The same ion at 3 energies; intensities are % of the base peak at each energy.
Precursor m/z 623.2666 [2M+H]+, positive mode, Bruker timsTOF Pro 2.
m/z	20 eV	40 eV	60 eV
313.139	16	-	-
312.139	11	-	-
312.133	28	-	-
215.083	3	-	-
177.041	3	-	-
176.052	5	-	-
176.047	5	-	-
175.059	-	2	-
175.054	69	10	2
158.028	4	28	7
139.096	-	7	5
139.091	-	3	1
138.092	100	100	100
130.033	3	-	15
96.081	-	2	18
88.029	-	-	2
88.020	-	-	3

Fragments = 158.028 C6H8NO2S+; 138.092 C8H12NO+; 130.033 C5H8NOS+; 96.081 C6H10N+
Formula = C14H21N3O3S
Smiles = CC(=O)N1CSCC1C(=O)NC(C)(C)c1c(C)noc1C
